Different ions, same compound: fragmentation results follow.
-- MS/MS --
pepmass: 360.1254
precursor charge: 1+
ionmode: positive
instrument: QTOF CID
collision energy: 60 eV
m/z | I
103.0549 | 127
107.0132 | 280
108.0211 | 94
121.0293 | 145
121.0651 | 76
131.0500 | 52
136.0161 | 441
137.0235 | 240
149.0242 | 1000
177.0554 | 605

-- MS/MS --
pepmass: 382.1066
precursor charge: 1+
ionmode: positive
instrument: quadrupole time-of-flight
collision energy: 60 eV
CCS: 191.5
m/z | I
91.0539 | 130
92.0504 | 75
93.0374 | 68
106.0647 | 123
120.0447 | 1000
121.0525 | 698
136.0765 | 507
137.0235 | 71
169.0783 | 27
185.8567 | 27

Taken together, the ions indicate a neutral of 359.1181 from 360.1254 as [M+H]+; 359.1174 from 382.1066 as [M+Na]+.
Molecular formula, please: C19H18FNO5
Annotate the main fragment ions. from the [M+Na]+ precursor, 137.0235 C7H5O3+; 121.0525 C7H7NO+; 120.0447 C7H6NO+; 106.0647 C7H8N+; 91.0539 C7H7+
Best-matching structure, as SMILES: c1cc(F)ccc1C(CNC(=O)c1cccc2c1OCCCO2)C(=O)O
